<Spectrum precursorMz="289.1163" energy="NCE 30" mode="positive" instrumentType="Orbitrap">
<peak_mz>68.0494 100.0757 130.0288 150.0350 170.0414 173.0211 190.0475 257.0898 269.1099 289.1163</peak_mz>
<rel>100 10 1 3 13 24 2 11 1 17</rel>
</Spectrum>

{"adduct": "[M+H]+", "fragments": "257.0898 C12H12F3N2O+; 173.0211 C8H4F3O+; 170.0414 C8H6F2NO+; 100.0757 C5H10NO+; 68.0494 C4H6N+", "formula": "C13H15F3N2O2", "rdbe": "6", "smiles": "COC1CNCC1NC(=O)c1ccccc1C(F)(F)F"}
